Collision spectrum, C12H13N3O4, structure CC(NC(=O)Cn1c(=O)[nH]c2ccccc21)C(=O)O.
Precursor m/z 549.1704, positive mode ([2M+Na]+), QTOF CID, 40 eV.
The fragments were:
LARGE: 215.0432, 286.0800 [C12H13N3NaO4+] | SMALL: 67.0539, 149.0235
